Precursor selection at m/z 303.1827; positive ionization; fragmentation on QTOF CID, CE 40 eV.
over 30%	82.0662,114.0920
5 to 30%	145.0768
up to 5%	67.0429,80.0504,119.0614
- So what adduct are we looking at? [M+H]+
- Give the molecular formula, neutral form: C16H22N4O2
- For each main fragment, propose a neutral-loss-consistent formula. 145.0768 C9H9N2+, 114.0920 C6H12NO+, 82.0662 C5H8N+
- Give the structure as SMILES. C1(C(=O)NCc2cn3cccc(C)c3n2)CC(OC)CN1C
